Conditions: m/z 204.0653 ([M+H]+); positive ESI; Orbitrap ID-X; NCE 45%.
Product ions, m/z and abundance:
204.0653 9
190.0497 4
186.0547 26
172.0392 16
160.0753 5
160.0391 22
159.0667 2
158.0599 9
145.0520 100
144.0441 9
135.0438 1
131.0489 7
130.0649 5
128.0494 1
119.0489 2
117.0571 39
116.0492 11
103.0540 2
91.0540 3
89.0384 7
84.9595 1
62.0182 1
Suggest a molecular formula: C11H9NO3. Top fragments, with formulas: 186.0547 C11H8NO2+; 172.0392 C10H6NO2+; 160.0391 C9H6NO2+; 145.0520 C9H7NO+; 117.0571 C8H7N+. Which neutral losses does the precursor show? H2O (water) to 186.0547. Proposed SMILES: Cn1cc(C(=O)O)c2ccccc2c1=O.
